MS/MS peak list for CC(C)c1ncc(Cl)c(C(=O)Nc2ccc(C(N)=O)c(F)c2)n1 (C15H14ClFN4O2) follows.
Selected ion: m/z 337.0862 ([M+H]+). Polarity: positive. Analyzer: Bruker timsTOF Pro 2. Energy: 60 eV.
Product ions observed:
85.9797 14
108.0248 47 C6H3FN+
110.0404 3 C6H5FN+
112.9904 11 C4H2ClN2+
136.0200 3 C7H3FNO+
138.0352 3 C7H5FNO+
141.0218 20 C6H6ClN2+
142.0295 16
157.0530 5 C7H10ClN2+
164.0147 100 C8H3FNO2+
181.0416 2
CCS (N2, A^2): 182.5
